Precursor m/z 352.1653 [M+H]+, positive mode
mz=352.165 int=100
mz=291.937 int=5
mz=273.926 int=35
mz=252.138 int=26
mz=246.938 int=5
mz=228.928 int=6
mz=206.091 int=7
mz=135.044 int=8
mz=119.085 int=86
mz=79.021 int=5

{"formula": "C20H21N3O3", "smiles": "CC(C)(C(=O)Nc1ccc(CC2NC(=O)NC2=O)cc1)c1ccccc1", "instrument": "Orbitrap ID-X", "collision_energy": "20% (normalized)"}
